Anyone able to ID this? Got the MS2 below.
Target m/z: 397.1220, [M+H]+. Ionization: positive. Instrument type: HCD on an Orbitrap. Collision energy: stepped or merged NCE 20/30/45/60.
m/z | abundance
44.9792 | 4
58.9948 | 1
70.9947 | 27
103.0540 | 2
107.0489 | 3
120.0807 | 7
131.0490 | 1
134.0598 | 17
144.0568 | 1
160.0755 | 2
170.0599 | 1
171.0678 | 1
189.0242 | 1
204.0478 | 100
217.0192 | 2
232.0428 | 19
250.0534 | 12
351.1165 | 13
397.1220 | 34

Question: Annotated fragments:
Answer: 351.1165 C20H19N2O2S+, 232.0428 C12H10NO2S+, 204.0478 C11H10NOS+, 134.0598 C8H8NO+, 120.0807 C8H10N+
Question: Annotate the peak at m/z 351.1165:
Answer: C20H19N2O2S+
Question: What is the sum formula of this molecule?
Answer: C21H20N2O4S
Question: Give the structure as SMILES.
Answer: COc1ccccc1-c1nc(CC(=O)NC(Cc2ccccc2)C(=O)O)cs1
